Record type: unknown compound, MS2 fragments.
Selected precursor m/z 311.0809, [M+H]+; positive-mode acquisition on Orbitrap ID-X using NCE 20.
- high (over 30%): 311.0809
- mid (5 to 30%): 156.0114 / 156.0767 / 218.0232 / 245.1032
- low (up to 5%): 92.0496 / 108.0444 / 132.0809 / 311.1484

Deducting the [M+H]+ adduct from the precursor gives 311.0809 - 1.0073 = 310.0736 Da.
32 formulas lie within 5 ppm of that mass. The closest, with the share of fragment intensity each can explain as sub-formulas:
C12H14N4O4S +0.2 ppm, 100%
C10H8F2N8O2 -0.7 ppm, 86%
C11H12FN6O2P -2.3 ppm, 86%
Looks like C12H14N4O4S is the answer: fragments fit, +0.2 ppm, RDBE 8.
Fragment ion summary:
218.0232 C6H8N3O4S+, loss of C6H7N
156.0767 C6H10N3O2+, loss of C6H5NO2S
156.0114 C6H6NO2S+, loss of C6H9N3O2
Substructure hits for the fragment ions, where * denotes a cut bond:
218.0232 *S(=O)(=O)Nc1cc(OC)nc(OC)n1
156.0767 *Nc1cc(OC)nc(OC)n1
156.0114 *S(=O)(=O)c1ccc(N)cc1
These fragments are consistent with sulfadimethoxine, C12H14N4O4S (COc1cc(NS(=O)(=O)c2ccc(N)cc2)nc(OC)n1).
Q: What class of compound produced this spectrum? Benzenoids > Benzene and substituted derivatives > Benzenesulfonamides
